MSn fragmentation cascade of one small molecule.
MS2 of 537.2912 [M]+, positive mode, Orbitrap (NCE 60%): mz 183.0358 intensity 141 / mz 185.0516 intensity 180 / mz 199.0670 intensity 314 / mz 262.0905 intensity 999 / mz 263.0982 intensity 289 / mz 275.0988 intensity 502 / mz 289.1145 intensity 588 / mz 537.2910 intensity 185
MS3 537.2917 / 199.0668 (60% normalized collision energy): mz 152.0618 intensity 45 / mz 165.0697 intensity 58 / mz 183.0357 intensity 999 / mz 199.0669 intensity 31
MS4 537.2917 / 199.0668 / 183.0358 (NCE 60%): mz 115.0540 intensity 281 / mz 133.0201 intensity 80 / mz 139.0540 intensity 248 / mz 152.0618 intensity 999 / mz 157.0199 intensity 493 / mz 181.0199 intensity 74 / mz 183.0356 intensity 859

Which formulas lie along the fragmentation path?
C36H42O2P+, minus C23H30O2 gives C13H12P+, minus CH4 gives C12H8P+
Question: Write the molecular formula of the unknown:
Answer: C36H42O2P+
Question: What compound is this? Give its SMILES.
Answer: CC1=C(C)C(=O)C(CCCCCCCCCC[P+](c2ccccc2)(c2ccccc2)c2ccccc2)=CC1=O
Question: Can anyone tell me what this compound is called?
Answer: SKQ-1 ion
